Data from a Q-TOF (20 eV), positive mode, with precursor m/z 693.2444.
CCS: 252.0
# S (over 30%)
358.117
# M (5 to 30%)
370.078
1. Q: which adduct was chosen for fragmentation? [2M+Na]+
2. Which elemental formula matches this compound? C19H17N3O3
3. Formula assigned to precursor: C38H34N6NaO6+
4. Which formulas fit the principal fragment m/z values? 358.117 C19H17N3NaO3+
